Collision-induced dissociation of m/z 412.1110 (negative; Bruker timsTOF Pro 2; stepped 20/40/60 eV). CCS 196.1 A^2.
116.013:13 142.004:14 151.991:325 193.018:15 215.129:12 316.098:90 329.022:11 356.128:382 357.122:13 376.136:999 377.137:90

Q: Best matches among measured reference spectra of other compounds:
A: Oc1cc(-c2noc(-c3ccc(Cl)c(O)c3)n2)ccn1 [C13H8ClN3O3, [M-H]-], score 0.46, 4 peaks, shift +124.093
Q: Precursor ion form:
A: [M+Cl]-
Q: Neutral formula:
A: C18H21ClFN5O
Q: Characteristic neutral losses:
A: ClH (hydrogen chloride) to 376.136
Q: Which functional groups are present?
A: amide; tertiary amine; benzene ring; piperidine; aryl fluoride; aryl chloride
Q: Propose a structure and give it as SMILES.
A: O=C(CN1CCCC(c2nncn2C2CC2)C1)Nc1cc(Cl)ccc1F
